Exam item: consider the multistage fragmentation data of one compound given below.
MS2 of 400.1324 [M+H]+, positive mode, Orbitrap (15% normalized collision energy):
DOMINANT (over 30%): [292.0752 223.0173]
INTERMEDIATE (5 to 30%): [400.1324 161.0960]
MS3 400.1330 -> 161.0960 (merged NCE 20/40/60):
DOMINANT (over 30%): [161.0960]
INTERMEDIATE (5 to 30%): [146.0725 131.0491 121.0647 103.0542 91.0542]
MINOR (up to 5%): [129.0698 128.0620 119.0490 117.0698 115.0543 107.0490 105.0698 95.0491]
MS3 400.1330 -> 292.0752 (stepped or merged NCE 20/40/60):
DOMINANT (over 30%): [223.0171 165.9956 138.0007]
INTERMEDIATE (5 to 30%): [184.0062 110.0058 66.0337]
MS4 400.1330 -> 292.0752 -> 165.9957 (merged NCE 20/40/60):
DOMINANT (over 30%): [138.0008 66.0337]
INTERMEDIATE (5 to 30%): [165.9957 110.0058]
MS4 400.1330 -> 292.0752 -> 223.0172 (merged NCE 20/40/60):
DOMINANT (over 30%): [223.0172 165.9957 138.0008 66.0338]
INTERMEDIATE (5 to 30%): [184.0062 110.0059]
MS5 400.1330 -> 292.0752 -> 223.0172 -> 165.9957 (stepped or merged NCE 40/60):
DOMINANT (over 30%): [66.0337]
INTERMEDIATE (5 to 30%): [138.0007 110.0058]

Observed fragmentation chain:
C20H22N3O4S+ -(C9H9N3O3S)-> C11H13O+
C20H22N3O4S+ -(C7H8O)-> C13H14N3O3S+ -(C6H10N2O)-> C7H4NO2S+
C20H22N3O4S+ -(C7H8O)-> C13H14N3O3S+ -(C4H7N)-> C9H7N2O3S+ -(C2H3NO)-> C7H4NO2S+
Formula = C20H21N3O4S
Smiles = c1(C2CCCN2C(=O)c2cc3c(=O)n(C)c(=O)n(C)c3s2)ccc(OC)cc1
